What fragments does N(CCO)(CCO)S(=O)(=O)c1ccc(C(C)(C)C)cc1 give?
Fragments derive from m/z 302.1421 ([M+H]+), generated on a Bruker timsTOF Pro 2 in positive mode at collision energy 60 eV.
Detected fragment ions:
# large [> 30 %]
77.039 [C6H5+]	79.054 [C6H7+]	91.054	105.070	117.070 [C9H9+]
# medium [5–30 %]
70.065 [C4H8N+]	74.060 [C3H8NO+]	88.076 [C4H10NO+]	93.070	103.055	115.054 [C9H7+]	116.062 [C9H8+]	118.077 [C9H10+]	131.086 [C10H11+]
# small [≤ 5 %]
65.039	104.062	107.086	133.100 [C10H13+]
Ion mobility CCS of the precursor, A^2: 169.1
